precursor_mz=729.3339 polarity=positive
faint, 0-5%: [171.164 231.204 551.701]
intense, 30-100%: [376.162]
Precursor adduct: [2M+Na]+. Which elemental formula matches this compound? C18H22F3N3O. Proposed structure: Cn1c(CN2CCC(C(F)(F)F)C(C)(C)C2)nc2ccccc2c1=O. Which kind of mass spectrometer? Bruker timsTOF Pro 2. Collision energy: 40 eV. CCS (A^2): 262.0.
